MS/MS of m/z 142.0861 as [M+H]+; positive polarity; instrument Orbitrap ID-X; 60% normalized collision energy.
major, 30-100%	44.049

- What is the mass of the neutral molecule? 141.0790
- Formula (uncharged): C7H11NO2
- Predicted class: Alkaloids and derivatives
- Elucidated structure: CN1CCC=C(C(=O)O)C1
- Which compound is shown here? Arecaidine
- Where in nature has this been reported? Areca catechu
